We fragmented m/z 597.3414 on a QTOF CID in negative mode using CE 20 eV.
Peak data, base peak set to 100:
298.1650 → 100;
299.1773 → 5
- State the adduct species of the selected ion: [2M-H]-
- So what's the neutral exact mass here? 299.1733
- Molecular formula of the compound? C15H25NO5
- Which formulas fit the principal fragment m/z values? 298.1650 C15H24NO5-
